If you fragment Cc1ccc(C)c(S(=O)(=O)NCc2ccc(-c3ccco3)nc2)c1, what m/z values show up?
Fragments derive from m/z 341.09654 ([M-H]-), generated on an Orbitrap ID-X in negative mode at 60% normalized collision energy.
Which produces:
> 30 %: 63.96183; 64.96966; 105.07034; 144.04477; 169.03224.
